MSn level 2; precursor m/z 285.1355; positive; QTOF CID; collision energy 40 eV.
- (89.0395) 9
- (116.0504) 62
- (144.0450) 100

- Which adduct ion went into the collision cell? [M+H]+
- Formulas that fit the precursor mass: C12H17FN4O3 (-0.9 ppm), C15H16N4O2 (+3.2 ppm), C11H22ClFN2O3 (-7.3 ppm), C10H16F4N4O (+7.7 ppm), C12H20N4O2S (-8.7 ppm); 26 CHNOPSFCl formulas within 10 ppm
- What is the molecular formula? C15H16N4O2
- Resolved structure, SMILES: N#CCc1ccccc1C(=O)N1CCN2C(=O)NCC2C1
